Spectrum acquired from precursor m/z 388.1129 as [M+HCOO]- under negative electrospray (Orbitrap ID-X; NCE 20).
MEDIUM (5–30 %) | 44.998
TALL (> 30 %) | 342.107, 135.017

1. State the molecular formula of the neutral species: C15H16F3N3O3
2. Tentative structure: COc1cc(OC)cc(C(=O)NCCn2ccc(C(F)(F)F)n2)c1
